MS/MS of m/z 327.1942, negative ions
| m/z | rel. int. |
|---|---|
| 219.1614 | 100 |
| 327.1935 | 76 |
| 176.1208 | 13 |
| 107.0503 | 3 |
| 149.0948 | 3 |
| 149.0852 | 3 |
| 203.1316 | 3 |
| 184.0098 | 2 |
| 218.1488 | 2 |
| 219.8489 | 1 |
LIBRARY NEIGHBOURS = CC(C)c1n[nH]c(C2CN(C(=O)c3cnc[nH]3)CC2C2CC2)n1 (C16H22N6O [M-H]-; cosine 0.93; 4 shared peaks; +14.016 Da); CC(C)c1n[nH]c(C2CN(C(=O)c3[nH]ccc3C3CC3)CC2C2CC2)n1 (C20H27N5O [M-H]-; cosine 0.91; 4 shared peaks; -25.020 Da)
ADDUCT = [M-H]-
FORMULA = C17H24N6O
FRAGMENTS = 219.1614 C12H19N4-, 176.1208 C10H14N3-
RDBE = 9
SMILES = n1c(C(C)C)n[nH]c1C1CN(C(=O)Cn2cccn2)CC1C1CC1
INSTRUMENT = Bruker timsTOF Pro 2
COLLISION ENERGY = stepped 20/40/60 eV
CCS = 194.8
